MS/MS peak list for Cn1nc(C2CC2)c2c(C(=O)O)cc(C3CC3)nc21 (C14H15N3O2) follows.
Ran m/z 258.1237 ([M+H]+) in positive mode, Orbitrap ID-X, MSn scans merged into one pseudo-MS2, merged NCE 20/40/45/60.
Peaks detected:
169.0760 (59, C11H9N2+), 196.0868 (62, C12H10N3+), 197.0947 (88, C12H11N3+), 198.1025 (159, C12H12N3+), 212.1183 (77, C13H14N3+), 230.0923 (70, C12H12N3O2+), 240.1129 (122, C14H14N3O+), 258.1232 (999, C14H16N3O2+)
